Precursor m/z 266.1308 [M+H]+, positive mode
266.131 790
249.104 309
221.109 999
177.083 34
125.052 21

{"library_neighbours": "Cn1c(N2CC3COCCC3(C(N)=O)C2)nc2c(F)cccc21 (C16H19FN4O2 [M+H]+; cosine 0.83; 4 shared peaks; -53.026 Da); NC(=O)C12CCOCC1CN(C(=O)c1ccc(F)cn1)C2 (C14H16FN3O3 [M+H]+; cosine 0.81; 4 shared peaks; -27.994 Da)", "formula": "C13H16FN3O2", "fragments": "249.104 C13H14FN2O2+, 221.109 C12H14FN2O+, 177.083 C10H10FN2+", "rdbe": "7", "smiles": "NC(=O)C12CCOCC1CN(c1ncccc1F)C2", "instrument": "Bruker timsTOF Pro 2", "collision_energy": "20 eV"}
